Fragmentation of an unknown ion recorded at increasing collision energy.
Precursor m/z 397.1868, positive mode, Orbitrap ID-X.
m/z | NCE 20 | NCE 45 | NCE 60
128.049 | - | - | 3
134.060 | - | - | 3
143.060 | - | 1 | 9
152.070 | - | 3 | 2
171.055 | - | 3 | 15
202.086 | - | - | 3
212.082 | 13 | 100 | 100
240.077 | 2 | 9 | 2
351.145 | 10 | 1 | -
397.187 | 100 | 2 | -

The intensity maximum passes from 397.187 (C21H25N4O4+) at low energy to 212.082 (C12H10N3O+) at high energy.
What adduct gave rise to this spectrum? [M+H]+. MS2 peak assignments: 351.145 C19H19N4O3+, 212.082 C12H10N3O+, 171.055 C10H7N2O+. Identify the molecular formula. C21H24N4O4. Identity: ETHYL 1-{2-[6-(5-METHYL-1,3,4-OXADIAZOL-2-YL)-1H-INDOL-1-YL]ACETYL}PIPERIDINE-3-CARBOXYLATE. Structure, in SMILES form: CCOC(=O)C1CCCN(C(=O)Cn2ccc3ccc(-c4nnc(C)o4)cc32)C1.
